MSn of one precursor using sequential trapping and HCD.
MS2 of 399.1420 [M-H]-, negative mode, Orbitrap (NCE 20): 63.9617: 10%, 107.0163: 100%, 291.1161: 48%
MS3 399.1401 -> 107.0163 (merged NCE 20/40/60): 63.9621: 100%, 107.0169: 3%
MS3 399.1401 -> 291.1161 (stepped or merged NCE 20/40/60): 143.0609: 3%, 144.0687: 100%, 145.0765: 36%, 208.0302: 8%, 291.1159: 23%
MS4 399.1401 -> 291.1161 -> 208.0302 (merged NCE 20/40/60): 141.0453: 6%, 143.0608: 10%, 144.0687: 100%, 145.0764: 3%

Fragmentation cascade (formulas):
C18H27N2O4S2- -(C15H20N2O2S)-> C3H7O2S-
C18H27N2O4S2- -(C3H8O2S)-> C15H19N2O2S- -(C6H11)-> C9H8N2O2S-
FORMULA: C18H28N2O4S2
SMILES: CCCS(=O)(=O)N1CCCc2cc(NS(=O)(=O)C3CCCCC3)ccc21
